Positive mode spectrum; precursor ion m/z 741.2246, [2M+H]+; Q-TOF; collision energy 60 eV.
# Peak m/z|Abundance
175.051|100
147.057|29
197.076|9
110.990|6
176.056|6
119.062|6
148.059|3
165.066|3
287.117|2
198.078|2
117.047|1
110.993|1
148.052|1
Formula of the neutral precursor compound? C18H18N4O3S
SMILES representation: Cc1ccn(CC(=O)N2CCN(C(=O)c3cccs3)CC2)c(=O)c1C#N
